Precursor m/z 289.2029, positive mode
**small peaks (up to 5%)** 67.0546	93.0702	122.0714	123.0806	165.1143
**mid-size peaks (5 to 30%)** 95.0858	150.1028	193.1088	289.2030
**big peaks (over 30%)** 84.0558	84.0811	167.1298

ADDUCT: [M+H-H2O]+
FORMULA: C16H26N4O2
PRECURSOR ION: C16H25N4O+
FRAGMENTS: 167.1298 C8H15N4+, 150.1028 C8H12N3+, 95.0858 C7H11+, 84.0811 C5H10N+, 84.0558 C3H6N3+
SMILES: Cc1nc(C2CCCCN2C(=O)CC2(O)CCCCC2)n[nH]1
NAME: 2-(1-hydroxycyclohexyl)-1-[2-(5-methyl-1H-1,2,4-triazol-3-yl)piperidin-1-yl]ethan-1-one
INSTRUMENT: Bruker timsTOF Pro 2
COLLISION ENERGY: stepped 20/40/60 eV
CCS: 171.1
